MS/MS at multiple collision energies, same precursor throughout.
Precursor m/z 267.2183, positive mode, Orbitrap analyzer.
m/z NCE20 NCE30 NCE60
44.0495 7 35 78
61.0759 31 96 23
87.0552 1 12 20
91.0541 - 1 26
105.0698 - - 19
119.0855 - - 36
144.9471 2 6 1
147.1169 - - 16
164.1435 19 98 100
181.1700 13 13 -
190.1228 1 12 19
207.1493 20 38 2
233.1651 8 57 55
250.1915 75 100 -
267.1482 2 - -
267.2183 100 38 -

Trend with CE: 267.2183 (C14H27N4O+) dominant early, 164.1435 (C11H18N+) dominant late.
- Adduct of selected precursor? [M+H]+
- Annotate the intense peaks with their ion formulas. 250.1915 C14H24N3O+; 233.1651 C14H21N2O+; 207.1493 C12H19N2O+; 190.1228 C12H16NO+; 181.1700 C11H21N2+; 164.1435 C11H18N+; 147.1169 C11H15+; 119.0855 C9H11+
- Molecular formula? C14H26N4O
- Report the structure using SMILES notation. NCCNC(=O)NCC1(N)C2CC3CC(C2)CC1C3
